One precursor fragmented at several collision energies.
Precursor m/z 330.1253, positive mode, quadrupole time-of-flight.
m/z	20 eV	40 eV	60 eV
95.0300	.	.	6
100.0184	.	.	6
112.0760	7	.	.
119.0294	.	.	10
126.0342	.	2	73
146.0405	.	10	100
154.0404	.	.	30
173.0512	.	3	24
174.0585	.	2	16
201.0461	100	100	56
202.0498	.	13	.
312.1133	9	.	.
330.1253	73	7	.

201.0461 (C11H6FN2O+) dominates at low energy and 146.0405 (C9H5FN+) at high energy.
Adduct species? [M+H]+
Write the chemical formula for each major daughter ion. 201.0461 C11H6FN2O+; 174.0585 C10H7FN2+; 173.0512 C10H6FN2+; 146.0405 C9H5FN+
Formula: C17H16FN3O3
In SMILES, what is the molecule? c1(C(=O)N2CC(C)C(C(=O)O)C2)ccc(-c2cncnc2)cc1F
